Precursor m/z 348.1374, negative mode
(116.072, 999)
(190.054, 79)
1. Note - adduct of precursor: [M-H]-
2. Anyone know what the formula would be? C17H20FN3O4
3. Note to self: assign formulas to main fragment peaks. 116.072 C5H10NO2-
4. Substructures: carboxylic acid; amide; benzene ring; aryl fluoride
5. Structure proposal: CCC(C)(NC(=O)CCc1nc(-c2ccc(F)c(C)c2)no1)C(=O)O
6. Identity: 2-{3-[3-(4-fluoro-3-methylphenyl)-1,2,4-oxadiazol-5-yl]propanamido}-2-methylbutanoic acid
7. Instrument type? Bruker timsTOF Pro 2
8. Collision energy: 40 eV
9. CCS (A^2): 195.3
